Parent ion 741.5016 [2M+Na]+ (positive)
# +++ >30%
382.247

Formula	C21H33N3O2
Precursor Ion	C42H66N6NaO4+
Instrument	Bruker timsTOF Pro 2
Collision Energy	40 eV
Ccs	273.7
